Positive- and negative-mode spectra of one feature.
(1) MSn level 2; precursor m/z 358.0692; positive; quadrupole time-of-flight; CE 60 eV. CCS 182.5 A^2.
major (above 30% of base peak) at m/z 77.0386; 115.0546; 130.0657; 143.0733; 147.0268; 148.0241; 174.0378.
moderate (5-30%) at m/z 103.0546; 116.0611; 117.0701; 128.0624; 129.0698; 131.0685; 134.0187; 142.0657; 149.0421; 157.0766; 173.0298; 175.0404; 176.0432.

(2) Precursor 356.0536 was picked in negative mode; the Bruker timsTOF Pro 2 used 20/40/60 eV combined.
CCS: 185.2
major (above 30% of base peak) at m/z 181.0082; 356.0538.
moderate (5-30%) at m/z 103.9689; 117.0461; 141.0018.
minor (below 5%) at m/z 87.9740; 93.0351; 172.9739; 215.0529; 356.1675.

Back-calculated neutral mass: 357.0619 from 358.0692 as [M+H]+; 357.0609 from 356.0536 as [M-H]-.
Formula	C17H15N3O2S2
Fragments	from the [M+H]+ precursor, 173.0298 C10H7NS+; 117.0701 C9H9+; 115.0546 C9H7+; 103.0546 C8H7+; 77.0386 C6H5+
Smiles	O=S(=O)(Nc1nnc(C2(c3ccccc3)CC2)s1)c1ccccc1
Name	N-[5-(1-phenylcyclopropyl)-1,3,4-thiadiazol-2-yl]benzenesulfonamide
